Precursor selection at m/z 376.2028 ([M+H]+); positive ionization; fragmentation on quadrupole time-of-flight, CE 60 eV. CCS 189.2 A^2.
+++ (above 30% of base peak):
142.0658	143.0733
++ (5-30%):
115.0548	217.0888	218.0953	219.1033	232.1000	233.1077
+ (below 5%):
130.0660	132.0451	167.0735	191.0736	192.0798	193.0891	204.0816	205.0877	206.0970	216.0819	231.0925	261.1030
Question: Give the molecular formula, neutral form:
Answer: C23H25N3O2
Question: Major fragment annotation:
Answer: 232.1000 C16H12N2+; 218.0953 C16H12N+; 217.0888 C16H11N+; 143.0733 C10H9N+; 142.0658 C10H8N+
Question: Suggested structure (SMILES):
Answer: O=C(c1cccc(NCc2cnc3ccccc3c2)c1)N1CCC(CO)CC1
Question: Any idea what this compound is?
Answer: [1-(3-{[(quinolin-3-yl)methyl]amino}benzoyl)piperidin-4-yl]methanol
